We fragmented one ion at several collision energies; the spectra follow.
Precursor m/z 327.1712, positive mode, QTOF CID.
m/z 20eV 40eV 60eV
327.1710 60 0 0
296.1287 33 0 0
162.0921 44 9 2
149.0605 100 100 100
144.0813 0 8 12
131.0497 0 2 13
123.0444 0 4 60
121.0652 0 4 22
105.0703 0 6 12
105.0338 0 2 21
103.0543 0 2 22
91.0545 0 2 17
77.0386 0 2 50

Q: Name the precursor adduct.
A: [M+H]+
Q: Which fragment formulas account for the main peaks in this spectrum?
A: 296.1287 C18H18NO3+; 162.0921 C10H12NO+; 149.0605 C9H9O2+; 144.0813 C10H10N+; 131.0497 C9H7O+; 123.0444 C7H7O2+; 121.0652 C8H9O+; 105.0703 C8H9+
Q: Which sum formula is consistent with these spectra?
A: C19H22N2O3
Q: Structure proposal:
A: CNCCc1ccccc1C(=O)NCc1ccc2c(c1)OCCO2
